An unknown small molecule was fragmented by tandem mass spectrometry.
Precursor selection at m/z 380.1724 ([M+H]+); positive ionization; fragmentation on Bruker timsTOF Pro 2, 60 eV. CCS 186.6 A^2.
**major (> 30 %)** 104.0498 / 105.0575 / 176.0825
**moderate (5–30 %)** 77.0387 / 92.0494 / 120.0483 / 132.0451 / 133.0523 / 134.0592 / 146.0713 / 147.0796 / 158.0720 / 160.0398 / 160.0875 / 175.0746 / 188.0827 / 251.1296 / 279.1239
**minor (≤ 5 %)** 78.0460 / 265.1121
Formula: C20H21N5O3
Smiles: CCNC(=O)c1cccc(NC(=O)COc2ccc(-c3ncnn3C)cc2)c1
